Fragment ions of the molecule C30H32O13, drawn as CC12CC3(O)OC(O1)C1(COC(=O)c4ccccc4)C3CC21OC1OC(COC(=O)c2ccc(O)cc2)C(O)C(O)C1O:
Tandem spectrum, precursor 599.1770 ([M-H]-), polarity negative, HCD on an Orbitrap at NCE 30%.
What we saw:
Peak m/z = 477.1397; 447.1290; 431.1340; 429.1184; 281.0656; 239.0551; 209.0445; 179.0341; 177.0548; 165.0547; 137.0236; 121.0288
height = 4; 17; 41; 17; 100; 16; 7; 7; 14; 6; 50; 41
ion = C23H25O11-; C22H23O10-; C22H23O9-; C22H21O9-; C13H13O7-; C11H11O6-; C10H9O5-; C9H7O4-; C10H9O3-; C9H9O3-; C7H5O3-; C7H5O2-
